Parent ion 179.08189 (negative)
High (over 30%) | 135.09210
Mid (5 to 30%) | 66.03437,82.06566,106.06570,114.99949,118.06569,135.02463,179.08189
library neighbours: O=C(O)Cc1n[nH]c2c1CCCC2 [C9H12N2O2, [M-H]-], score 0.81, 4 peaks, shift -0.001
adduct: [M-H]-
neutral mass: 180.0899
candidate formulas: C4H13ClN6 (+0.8 ppm), C9H12N2O2 (-3.9 ppm)
formula: C9H12N2O2
smiles: Cn1nc2c(c1C(=O)O)CCCC2
instrument: Orbitrap ID-X
collision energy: NCE 30
